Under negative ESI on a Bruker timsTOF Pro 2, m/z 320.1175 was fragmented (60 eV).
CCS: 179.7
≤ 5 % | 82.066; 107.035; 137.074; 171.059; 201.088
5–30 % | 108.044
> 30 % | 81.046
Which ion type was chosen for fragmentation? [M-H]-. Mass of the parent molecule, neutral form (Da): 321.1244. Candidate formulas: C16H20ClN3O2 (+1.2 ppm), C15H25Cl2NO2 (-4.5 ppm), C14H19ClF3N3 (+8.8 ppm); 45 CHNOPSFCl formulas within 10 ppm. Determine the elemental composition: C16H20ClN3O2. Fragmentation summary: 108.044 C6H6NO-, 81.046 C4H5N2-. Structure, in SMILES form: O=C(NCC(CO)Cc1cnn(C)c1)c1ccc(C)cc1Cl.
